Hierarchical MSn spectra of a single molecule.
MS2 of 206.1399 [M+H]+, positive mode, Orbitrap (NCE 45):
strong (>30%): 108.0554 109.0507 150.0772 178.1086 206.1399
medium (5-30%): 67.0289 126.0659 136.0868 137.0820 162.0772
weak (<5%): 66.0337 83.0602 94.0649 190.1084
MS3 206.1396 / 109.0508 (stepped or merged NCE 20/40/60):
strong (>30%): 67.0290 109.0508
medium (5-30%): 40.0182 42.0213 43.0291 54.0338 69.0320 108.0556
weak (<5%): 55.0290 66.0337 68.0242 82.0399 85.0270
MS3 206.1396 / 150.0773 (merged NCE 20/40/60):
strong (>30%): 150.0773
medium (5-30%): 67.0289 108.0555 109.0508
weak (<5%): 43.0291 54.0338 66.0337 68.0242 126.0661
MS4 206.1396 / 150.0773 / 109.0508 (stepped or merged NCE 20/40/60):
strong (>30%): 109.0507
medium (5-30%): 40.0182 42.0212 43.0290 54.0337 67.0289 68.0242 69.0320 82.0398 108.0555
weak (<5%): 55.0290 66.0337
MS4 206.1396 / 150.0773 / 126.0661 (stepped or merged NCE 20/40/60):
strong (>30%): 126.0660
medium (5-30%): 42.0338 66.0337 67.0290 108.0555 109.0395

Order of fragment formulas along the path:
C10H16N5+, minus C4H8 gives C6H8N5+, minus C2H3N gives C4H5N4+
Formula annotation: C10H15N5
Class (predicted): Organoheterocyclic compounds / Triazolopyrimidines
Exam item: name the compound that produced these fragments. trapidil
Q: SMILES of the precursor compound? CCN(CC)c1cc(C)nc2ncnn12
